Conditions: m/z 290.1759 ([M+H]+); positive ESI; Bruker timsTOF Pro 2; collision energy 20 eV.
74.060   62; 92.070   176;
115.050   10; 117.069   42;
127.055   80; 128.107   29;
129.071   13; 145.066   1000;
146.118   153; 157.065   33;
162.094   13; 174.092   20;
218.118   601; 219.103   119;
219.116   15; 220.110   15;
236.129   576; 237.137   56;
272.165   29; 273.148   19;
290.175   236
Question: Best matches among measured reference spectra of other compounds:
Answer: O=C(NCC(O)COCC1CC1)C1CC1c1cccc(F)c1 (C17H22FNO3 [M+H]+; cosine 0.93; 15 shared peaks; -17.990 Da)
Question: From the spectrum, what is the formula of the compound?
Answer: C17H23NO3
Question: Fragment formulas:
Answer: 236.129 C13H18NO3+, 219.103 C13H15O3+, 218.118 C13H16NO2+, 146.118 C7H16NO2+, 145.066 C10H9O+, 127.055 C10H7+, 92.070 C3H10NO2+, 74.060 C3H8NO+
Question: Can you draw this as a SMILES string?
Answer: O=C(NCC(O)COCC1CC1)C1CC1c1ccccc1
